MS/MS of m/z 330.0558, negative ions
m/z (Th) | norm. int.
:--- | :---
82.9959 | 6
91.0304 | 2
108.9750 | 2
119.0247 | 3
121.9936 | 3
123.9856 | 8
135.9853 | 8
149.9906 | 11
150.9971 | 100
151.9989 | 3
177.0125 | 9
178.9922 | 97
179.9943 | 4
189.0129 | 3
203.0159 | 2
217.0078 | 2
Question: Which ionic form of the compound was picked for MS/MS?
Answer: [M-H]-
Question: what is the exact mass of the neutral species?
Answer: 331.0627
Question: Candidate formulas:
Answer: C15H13N3O4S (+1.2 ppm), C8H10F5N7S (-2.4 ppm), C10H19FNO6PS (-7.2 ppm), C11H15ClN5O3P (+9.0 ppm); 77 CHNOPSFCl formulas within 10 ppm
Question: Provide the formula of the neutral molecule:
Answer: C15H13N3O4S
Question: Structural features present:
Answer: amide; benzene ring; thiazole
Question: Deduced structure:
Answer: Cc1noc(C)c1C(=O)Nc1nc2cc3c(cc2s1)OCCO3
Question: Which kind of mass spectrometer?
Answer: Bruker timsTOF Pro 2
Question: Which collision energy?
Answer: 60 eV
Question: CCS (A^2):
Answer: 178.9
